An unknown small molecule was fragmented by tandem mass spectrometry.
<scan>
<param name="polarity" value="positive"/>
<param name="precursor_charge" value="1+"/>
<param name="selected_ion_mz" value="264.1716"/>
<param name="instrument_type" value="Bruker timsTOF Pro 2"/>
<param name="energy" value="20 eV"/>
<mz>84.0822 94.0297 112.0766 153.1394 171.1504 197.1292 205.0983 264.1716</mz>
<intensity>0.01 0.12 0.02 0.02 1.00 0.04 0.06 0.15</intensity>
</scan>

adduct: [M+H]+
formula: C14H21N3O2
smiles: CCCNC(=O)C1CCCN(C(=O)c2cc[nH]c2)C1
